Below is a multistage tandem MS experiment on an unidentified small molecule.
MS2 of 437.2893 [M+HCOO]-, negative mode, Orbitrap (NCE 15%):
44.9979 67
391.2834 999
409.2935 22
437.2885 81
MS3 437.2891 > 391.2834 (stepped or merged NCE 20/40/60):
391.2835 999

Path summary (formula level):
C25H41O6- -(CH2O2)-> C24H39O4-
{"formula": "C24H40O4", "np_class": "Terpenoids > Steroids > Cholane steroids", "smiles": "CC(CCC(=O)O)C1CCC2C3C(O)CC4CC(O)CCC4(C)C3CCC12C", "reported_from": "Homo sapiens"}
